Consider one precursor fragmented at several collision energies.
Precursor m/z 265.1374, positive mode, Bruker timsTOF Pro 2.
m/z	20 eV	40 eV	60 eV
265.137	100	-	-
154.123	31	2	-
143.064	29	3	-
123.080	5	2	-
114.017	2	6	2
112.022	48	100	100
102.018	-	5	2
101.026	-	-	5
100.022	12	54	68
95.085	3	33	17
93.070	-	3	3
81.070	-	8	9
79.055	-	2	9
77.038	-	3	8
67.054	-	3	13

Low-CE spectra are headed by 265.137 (C14H21N2OS+); high-CE spectra are headed by 112.022 (C5H6NS+).
Adduct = [M+H-H2O]+
Fragments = 154.123 C9H16NO+; 143.064 C6H11N2S+; 112.022 C5H6NS+; 100.022 C4H6NS+; 95.085 C7H11+; 67.054 C5H7+
Formula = C14H22N2O2S
Smiles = CN(CCc1nccs1)C(=O)CC1CCCCC1O
